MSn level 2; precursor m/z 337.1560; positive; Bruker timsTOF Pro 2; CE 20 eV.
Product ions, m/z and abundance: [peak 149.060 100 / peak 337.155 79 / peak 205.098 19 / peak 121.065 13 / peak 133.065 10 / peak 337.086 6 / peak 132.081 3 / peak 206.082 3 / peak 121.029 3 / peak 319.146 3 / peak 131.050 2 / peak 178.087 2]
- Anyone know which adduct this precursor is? [M+H-H2O]+
- The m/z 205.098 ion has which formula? C11H13N2O2+
- Neutral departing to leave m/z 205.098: C9H8O
- Anyone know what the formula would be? C20H22N2O4
- Equivalents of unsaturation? 11
- What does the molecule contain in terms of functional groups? amide, alcohol, benzene ring
- SMILES: CCOc1ccccc1C(=O)NCC(=O)NC1c2ccccc2CC1O
